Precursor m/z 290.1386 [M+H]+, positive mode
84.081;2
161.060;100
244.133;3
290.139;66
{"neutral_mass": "289.1314", "formula": "C16H19NO4", "fragments": "244.133 C15H18NO2+; 161.060 C10H9O2+", "diagnostic_ions": "84.081 = tetrahydropyridinium (piperidine type)", "groups": "carboxylic acid, amide, benzene ring, piperidine", "smiles": "O=C(O)C1CCCCN1C(=O)c1cccc2c1COCC2", "instrument": "Orbitrap ID-X", "collision_energy": "NCE 20"}
